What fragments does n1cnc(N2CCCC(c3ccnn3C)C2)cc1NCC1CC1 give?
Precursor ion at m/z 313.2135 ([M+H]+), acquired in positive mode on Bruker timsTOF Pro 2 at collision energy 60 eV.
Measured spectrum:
91.0546 27
95.0607 100 C5H7N2+
107.0611 23 C6H7N2+
121.0766 34 C7H9N2+
123.0671 48 C5H7N4+
133.0761 37 C8H9N2+
135.0671 40 C6H7N4+
149.0827 30 C7H9N4+
149.1078 48 C9H13N2+
163.0979 46 C8H11N4+
